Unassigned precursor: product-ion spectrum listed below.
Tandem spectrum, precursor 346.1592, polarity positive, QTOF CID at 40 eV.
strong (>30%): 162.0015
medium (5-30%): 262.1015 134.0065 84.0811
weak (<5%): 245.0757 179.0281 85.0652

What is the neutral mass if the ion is [M+H]+? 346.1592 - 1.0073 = 345.1519 Da.
There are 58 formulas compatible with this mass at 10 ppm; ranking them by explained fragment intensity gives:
C12H22F3N3O5 +2.2 ppm, 100%
C18H23N3O2S +2.4 ppm, 100%
C10H19N9O5 +2.9 ppm, 100%
C15H21F2N3O4 +5.5 ppm, 100%
NOTE: C18H23N3O2S and C10H19N9O5 tie on coverage -> reporting C18H23N3O2S (+2.4 ppm, RDBE 9)
Fragment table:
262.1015 C13H16N3OS+, loss of C5H8O
162.0015 C8H4NOS+, loss of C10H20N2O
134.0065 C7H4NS+, loss of C11H20N2O2
84.0811 C5H10N+, loss of C13H14N2O2S; tetrahydropyridinium (piperidine type)
Matched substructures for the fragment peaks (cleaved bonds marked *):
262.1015 *N1CCC(NC(=O)c2ccc3ncsc3c2)CC1
162.0015 *C(=O)c1ccc2ncsc2c1
134.0065 *c1ccc2ncsc2c1
84.0811 *C1CCN(*)CC1
Answer: C18H23N3O2S, c12cc(C(=O)NC3CCN(C(=O)CC(C)C)CC3)ccc1ncs2
